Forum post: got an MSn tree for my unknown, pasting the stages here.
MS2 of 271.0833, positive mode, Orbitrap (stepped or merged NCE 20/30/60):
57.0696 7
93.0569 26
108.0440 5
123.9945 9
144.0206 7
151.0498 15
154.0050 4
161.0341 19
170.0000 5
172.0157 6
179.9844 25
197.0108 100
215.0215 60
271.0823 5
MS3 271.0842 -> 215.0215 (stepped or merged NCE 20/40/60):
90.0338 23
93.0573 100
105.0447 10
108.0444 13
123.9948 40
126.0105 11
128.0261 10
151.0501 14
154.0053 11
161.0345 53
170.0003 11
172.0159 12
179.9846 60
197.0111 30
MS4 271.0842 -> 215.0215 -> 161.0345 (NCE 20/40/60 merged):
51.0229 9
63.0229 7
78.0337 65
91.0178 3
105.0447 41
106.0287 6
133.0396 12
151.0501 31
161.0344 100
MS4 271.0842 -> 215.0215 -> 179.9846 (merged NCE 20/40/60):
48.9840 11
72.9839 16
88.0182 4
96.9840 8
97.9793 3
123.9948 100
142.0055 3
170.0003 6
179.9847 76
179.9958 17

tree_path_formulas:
C12H16ClN2O3+ -(C4H8)-> C8H8ClN2O3+ -(ClH3O)-> C8H5N2O2+
C12H16ClN2O3+ -(C4H8)-> C8H8ClN2O3+ -(H5NO)-> C8H3ClNO2+
{"adduct": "[M+H]+", "formula": "C12H15ClN2O3", "smiles": "CC(C)(C)NC(=O)Nc1cc(C(=O)O)ccc1Cl", "name": "3-[(tert-butylcarbamoyl)amino]-4-chlorobenzoic acid"}
